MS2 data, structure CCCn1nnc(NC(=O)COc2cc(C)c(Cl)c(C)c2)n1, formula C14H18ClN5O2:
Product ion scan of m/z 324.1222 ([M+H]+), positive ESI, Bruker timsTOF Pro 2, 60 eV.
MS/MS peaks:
# 30-100%
103.0546 [C8H7+] 77.0387 [C6H5+] 139.0314 [C8H8Cl+]
# 5-30%
121.0653 [C8H9O+] 105.0698 [C8H9+] 126.0416 [C3H4N5O+] 86.0461 [CH4N5+] 91.0544 [C7H7+] 85.0384 156.0353 79.0541
